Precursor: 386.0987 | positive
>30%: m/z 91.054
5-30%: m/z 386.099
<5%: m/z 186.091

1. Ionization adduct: [M+H]+
2. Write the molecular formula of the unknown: C19H19N3O2S2
3. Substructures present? lactam; thioether; benzene ring; thiophene; pyrimidine
4. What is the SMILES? CSc1nc2ccsc2c(=O)n1CC1CC(=O)N(Cc2ccccc2)C1
5. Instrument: Orbitrap ID-X
6. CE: NCE 30%
